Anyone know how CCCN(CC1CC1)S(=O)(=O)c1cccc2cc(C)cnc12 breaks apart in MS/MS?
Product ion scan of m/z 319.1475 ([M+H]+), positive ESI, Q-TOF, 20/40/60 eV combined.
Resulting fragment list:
115.055:48 130.066:3[C9H8N+] 140.050:3[C10H6N+] 141.058:3[C10H7N+] 142.066:68[C10H8N+] 174.038:10 190.033:5[C10H8NOS+] 191.041:7 206.028:18[C10H8NO2S+] 247.090:6[C13H15N2OS+] 265.101:100[C13H17N2O2S+] 267.099:7 277.101:2[C14H17N2O2S+] 319.148:35[C17H23N2O2S+]
